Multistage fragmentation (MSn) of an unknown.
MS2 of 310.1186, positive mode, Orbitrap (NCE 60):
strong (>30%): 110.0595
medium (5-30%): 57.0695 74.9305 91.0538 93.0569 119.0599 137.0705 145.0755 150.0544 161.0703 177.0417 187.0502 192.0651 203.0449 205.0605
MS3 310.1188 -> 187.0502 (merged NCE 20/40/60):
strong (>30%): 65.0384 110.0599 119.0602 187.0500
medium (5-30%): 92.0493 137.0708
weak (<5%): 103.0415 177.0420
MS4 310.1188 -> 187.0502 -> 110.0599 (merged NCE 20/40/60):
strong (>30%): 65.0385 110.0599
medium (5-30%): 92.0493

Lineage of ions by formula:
C17H16N3O3+ -(C7H9NO)-> C10H7N2O2+
{"adduct": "[M+H]+", "formula": "C17H15N3O3", "smiles": "Cc1ccc2ncc(C(=O)Nc3ccccc3OC)c(=O)n2c1"}
